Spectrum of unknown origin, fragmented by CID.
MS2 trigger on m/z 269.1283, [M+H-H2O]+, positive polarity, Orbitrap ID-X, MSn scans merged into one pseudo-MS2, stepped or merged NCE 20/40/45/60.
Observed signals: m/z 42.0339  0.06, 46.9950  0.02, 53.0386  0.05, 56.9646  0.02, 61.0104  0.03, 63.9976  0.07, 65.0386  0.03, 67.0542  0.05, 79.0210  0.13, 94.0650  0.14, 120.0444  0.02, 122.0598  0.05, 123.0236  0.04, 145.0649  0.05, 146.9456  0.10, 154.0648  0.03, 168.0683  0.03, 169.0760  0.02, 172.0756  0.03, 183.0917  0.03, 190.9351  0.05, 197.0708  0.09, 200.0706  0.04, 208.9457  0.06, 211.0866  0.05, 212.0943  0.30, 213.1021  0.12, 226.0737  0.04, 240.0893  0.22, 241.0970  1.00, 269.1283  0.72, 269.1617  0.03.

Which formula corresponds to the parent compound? C16H18N2O3. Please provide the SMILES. CCOc1ccc(C(=O)Nc2c(C)ccn(C)c2=O)cc1.
